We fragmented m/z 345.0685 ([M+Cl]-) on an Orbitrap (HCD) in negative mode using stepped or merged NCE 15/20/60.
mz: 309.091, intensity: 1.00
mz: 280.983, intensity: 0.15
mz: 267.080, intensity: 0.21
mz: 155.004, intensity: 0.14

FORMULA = C14H18N2O4S
NEUTRAL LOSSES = ClH (hydrogen chloride) to 309.091
SMILES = c1sc(NC(=O)C2(C)CCN(C(C)=O)C2)cc1C(=O)OC
